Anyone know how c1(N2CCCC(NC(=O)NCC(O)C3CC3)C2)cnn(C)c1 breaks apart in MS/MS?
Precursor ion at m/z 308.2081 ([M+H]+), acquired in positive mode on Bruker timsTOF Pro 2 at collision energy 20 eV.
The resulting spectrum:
tall (over 30%)	308.2082 [C15H26N5O2+], 207.1249 [C10H15N4O+], 181.1453 [C9H17N4+], 164.1191 [C9H14N3+]
medium (5 to 30%)	290.1977 [C15H24N5O+]
short (up to 5%)	102.0913 [C5H12NO+], 84.0815 [C5H10N+]
Ion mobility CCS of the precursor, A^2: 176.6
